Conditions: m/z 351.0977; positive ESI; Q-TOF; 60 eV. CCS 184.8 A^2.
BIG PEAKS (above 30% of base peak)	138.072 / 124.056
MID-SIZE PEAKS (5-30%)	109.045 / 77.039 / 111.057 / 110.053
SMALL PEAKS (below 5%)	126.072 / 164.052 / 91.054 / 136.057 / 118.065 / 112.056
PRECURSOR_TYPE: [M+H]+. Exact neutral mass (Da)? 350.0901. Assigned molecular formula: C17H16F2N2O2S. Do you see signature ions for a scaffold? 109.045 = fluorobenzyl; 77.039 = phenyl. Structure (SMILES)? Cc1ccc(NC(=O)CSCC(=O)Nc2ccccc2F)cc1F.
